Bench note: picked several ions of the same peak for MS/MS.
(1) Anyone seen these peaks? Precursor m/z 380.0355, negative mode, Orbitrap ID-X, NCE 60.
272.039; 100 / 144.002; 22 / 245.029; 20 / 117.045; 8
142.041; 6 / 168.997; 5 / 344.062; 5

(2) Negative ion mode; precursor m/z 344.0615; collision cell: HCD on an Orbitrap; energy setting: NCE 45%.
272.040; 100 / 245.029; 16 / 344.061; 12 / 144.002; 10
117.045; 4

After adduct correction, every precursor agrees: 345.0661 from 380.0355 as [M+Cl]-, 345.0688 from 344.0615 as [M-H]-.
Formula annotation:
C17H13ClFN3O2
Fragment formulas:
from the [M-H]- precursor, 272.040 C14H8ClFN3-, 144.002 C6H4ClFN-
Structural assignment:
CCOC(=O)c1nc(Nc2ccc(F)c(Cl)c2)c2ccccc2n1
